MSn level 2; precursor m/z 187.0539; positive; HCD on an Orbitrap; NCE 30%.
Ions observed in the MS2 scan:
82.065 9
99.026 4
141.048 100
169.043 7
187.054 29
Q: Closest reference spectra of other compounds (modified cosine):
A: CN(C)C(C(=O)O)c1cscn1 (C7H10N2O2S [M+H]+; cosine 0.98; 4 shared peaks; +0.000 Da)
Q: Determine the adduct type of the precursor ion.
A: [M+H]+
Q: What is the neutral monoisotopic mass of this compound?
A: 186.0463
Q: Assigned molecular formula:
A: C7H10N2O2S
Q: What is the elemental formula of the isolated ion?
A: C7H11N2O2S+
Q: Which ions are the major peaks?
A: 169.043 C7H9N2OS+, 141.048 C6H9N2S+
Q: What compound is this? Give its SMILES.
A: CC(C)c1sc(N)nc1C(=O)O
